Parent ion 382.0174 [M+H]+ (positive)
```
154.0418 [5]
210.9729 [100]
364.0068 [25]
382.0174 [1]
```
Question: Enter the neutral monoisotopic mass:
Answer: 381.0106
Question: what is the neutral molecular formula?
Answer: C16H13Cl2N3O2S
Question: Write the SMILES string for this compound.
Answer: c1ccc(Cl)cc1C(O)CNC(=O)c1cn[nH]c1-c1ccc(Cl)s1
Question: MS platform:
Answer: Orbitrap ID-X
Question: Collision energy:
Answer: 15% (normalized)
